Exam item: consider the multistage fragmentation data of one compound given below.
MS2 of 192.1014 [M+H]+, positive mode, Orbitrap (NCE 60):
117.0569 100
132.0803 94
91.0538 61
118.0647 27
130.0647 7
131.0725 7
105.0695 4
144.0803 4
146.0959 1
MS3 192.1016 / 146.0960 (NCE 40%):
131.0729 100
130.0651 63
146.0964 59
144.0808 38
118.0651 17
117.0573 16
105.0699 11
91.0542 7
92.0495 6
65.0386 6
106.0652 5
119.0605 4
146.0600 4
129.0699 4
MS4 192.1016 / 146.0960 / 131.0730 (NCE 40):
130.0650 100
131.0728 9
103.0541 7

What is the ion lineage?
C11H14NO2+, minus CH2O2 gives C10H12N+, minus CH3 gives C9H9N+
1. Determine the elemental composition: C11H13NO2
2. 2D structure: CN1CC(CC(=O)O)c2ccccc21
